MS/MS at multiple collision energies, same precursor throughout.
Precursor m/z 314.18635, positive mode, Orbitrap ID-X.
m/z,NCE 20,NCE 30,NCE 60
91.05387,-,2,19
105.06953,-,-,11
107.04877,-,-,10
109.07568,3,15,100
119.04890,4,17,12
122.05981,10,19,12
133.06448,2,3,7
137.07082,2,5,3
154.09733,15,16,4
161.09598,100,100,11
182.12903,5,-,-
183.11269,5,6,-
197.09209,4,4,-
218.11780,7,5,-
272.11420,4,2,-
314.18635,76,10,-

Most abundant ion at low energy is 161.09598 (C11H13O+); at high energy it is 109.07568 (C6H9N2+).
Ion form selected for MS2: [M+H]+
For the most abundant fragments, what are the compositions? 161.09598 C11H13O+, 154.09733 C7H12N3O+, 122.05981 C7H8NO+, 119.04890 C8H7O+, 109.07568 C6H9N2+, 107.04877 C7H7O+, 105.06953 C8H9+, 91.05387 C7H7+
Based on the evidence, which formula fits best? C18H23N3O2
Structure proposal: Cc1n[nH]c(C)c1CC(=O)NC1CC(C)(C)Oc2ccccc21
